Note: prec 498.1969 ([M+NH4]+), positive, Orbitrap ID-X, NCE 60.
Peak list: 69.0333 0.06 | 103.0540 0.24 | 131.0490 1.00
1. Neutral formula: C23H28O11
2. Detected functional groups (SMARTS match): ester, alcohol, methoxy, glycoside, benzene ring
3. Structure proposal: COC(=O)C1=CC(O)C(O)C(OC2OC(CO)C(O)C(O)C2OC(=O)C=Cc2ccccc2)C1
